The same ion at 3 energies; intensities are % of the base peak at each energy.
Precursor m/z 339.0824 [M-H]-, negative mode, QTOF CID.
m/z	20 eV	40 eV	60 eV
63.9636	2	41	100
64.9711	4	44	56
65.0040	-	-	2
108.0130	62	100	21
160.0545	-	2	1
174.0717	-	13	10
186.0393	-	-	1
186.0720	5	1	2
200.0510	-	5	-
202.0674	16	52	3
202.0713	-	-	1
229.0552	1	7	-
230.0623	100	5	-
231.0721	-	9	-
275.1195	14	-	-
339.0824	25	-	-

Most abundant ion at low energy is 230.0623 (C13H9FNO2-); at high energy it is 63.9636 (O2S-).
Q: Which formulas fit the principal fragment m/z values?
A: 230.0623 C13H9FNO2-; 202.0674 C12H9FNO-; 174.0717 C11H9FN-; 108.0130 C2H6NO2S-; 64.9711 HO2S-; 63.9636 O2S-
Q: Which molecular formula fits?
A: C15H17FN2O4S
Q: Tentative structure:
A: Cc1cc(NC(=O)c2cc(S(=O)(=O)N(C)C)oc2C)ccc1F
Q: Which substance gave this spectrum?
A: 5-(dimethylsulfamoyl)-N-(4-fluoro-3-methylphenyl)-2-methylfuran-3-carboxamide
